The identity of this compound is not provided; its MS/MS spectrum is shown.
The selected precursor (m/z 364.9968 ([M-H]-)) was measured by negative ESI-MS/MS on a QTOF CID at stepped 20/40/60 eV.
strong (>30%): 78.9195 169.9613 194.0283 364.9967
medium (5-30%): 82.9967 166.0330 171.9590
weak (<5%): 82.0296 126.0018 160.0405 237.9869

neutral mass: 366.0038
diagnostic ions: 78.9195 = bromide
formula: C15H15BrN2O2S
groups: amide, benzene ring, thiophene, aryl bromide
smiles: O=C(CCCNC(=O)c1ccsc1)Nc1ccc(Br)cc1
